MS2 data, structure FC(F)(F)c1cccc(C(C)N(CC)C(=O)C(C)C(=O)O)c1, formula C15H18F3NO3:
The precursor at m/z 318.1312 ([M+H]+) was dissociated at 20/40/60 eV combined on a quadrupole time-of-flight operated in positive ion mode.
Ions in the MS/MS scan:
strong (>30%): 128.071 [C6H10NO2+] 133.046 153.052 173.058 [C9H8F3+]
medium (5-30%): 146.082 [C6H12NO3+] 318.132 [C15H19F3NO3+]
weak (<5%): 104.063 127.036
